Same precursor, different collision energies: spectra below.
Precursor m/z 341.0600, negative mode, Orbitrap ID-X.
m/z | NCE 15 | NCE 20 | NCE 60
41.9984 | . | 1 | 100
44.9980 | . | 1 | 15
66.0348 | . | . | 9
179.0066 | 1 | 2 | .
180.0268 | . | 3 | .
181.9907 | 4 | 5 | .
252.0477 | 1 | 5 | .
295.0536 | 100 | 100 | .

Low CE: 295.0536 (C10H10F3N2O5-) most intense. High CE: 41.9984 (CNO-) most intense.
{"adduct": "[M+HCOO]-", "fragments": "295.0536 C10H10F3N2O5-; 41.9984 CNO-", "formula": "C10H11F3N2O5", "smiles": "O=c1[nH]c(=O)n(C2CC(O)C(CO)O2)cc1C(F)(F)F", "name": "Trifluridine"}
